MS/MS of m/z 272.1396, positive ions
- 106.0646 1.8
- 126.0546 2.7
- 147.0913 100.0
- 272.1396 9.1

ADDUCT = [M+H]+
NEUTRAL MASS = 271.1321
CANDIDATE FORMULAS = C15H17N3O2 (+0.9 ppm), C9H23Cl2N5 (-2.7 ppm), C12H21ClF3N (+3.2 ppm), C7H21N5O4S (+3.3 ppm), C10H18ClN7 (+4.1 ppm); 9 CHNOPSFCl formulas within 5 ppm
FORMULA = C15H17N3O2
FRAGMENTS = 147.0913 C9H11N2+
SMILES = Cc1ncc2c(n1)CCCC2NC(=O)Cc1ccco1
INSTRUMENT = Orbitrap ID-X
COLLISION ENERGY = NCE 30
